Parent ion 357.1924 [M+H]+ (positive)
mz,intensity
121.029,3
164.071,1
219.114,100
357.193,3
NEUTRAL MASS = 356.1848
FORMULA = C19H24N4O3
FRAGMENTS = 219.114 C12H15N2O2+
SMILES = O=C(c1cccc(O)c1)N1CCN(Cc2nc(C3CCCC3)no2)CC1
INSTRUMENT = Bruker timsTOF Pro 2
COLLISION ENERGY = 20 eV
CCS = 195.2
